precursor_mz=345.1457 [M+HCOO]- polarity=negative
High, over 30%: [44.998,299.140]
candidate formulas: C17H20N2O3 (+0.3 ppm), C14H24ClF3O (+2.4 ppm), C12H23F3N2OS (-2.7 ppm), C12H21ClN6O (+3.2 ppm); 15 CHNOPSFCl formulas within 5 ppm
formula: C17H20N2O3
rdbe: 9
groups: amide, benzene ring, furan
smiles: C(=O)(NCCCNC(=O)c1ccco1)c1ccc(C)c(C)c1
instrument: Orbitrap ID-X
collision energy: NCE 15%
